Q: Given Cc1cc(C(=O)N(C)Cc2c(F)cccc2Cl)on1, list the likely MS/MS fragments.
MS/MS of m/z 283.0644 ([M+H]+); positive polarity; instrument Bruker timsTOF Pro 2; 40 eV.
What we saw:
strong (>30%): 143.0064
medium (5-30%): 107.0296
weak (<5%): 108.0368
